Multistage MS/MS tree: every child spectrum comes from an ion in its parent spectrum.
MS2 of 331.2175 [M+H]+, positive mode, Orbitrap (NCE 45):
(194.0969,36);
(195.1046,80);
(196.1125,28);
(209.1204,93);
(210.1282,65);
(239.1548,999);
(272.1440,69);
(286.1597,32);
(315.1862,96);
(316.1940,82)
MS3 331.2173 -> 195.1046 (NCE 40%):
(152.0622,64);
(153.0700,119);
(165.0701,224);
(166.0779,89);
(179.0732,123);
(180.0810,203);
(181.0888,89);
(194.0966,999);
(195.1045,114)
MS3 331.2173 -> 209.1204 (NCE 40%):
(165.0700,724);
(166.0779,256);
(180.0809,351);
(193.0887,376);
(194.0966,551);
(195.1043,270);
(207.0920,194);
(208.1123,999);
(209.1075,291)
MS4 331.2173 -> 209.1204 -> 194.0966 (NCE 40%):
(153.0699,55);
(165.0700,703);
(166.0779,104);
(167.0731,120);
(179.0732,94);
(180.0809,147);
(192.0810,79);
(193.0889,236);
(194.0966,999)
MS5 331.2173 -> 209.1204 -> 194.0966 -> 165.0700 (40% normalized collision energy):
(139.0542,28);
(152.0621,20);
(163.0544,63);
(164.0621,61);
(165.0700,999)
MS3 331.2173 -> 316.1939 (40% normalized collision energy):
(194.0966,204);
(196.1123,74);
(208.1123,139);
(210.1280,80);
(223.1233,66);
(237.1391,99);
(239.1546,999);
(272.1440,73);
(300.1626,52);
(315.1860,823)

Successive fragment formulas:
C23H27N2+ -(C9H14N)-> C14H13N+
C23H27N2+ -(C8H12N)-> C15H15N+ -(CH3)-> C14H12N+ -(CH3N)-> C13H9+
C23H27N2+ -(CH3)-> C22H24N2+
What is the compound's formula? C23H26N2. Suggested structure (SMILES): CN(C)c1ccc(C(c2ccccc2)c2ccc(N(C)C)cc2)cc1. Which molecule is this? Leucomalachite green.
